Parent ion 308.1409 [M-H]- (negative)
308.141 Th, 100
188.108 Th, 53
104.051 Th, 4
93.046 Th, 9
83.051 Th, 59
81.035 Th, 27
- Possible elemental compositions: C11H19N9S (-0.8 ppm), C18H19N3O2 (+1.5 ppm), C15H20FN3O3 (-2.2 ppm), C15H23ClF3N (+3.4 ppm), C13H20ClN7 (+4.2 ppm); 26 CHNOPSFCl formulas within 10 ppm
- From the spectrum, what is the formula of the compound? C18H19N3O2
- Formula, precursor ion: C18H18N3O2-
- How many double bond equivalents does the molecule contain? 11
- Which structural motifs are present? amide; lactam; benzene ring; pyridine
- Give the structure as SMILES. O=C(Nc1ccncc1)C(c1ccccc1)N1CCCCC1=O
- Instrument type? Bruker timsTOF Pro 2
- CE: stepped 20/40/60 eV
- Collision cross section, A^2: 178.2
